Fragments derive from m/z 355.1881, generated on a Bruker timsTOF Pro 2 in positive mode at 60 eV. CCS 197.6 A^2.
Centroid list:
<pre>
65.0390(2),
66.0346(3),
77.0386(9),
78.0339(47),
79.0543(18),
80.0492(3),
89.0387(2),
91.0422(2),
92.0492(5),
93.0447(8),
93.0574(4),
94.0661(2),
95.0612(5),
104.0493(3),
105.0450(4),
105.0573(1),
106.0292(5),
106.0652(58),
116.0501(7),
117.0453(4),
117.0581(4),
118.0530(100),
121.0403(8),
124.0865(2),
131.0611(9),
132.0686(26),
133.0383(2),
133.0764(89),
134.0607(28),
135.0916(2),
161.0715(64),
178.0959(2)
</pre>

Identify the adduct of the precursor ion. [M+H]+
Neutral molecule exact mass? 354.1804
Determine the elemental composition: C18H22N6O2
Putative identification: 6-(cyclopropylamino)-N-[(3S)-2-(1-methyl-1H-pyrazol-4-yl)-6-oxopiperidin-3-yl]pyridine-3-carboxamide
Deduced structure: Cn1cc(C2NC(=O)CCC2NC(=O)c2ccc(NC3CC3)nc2)cn1
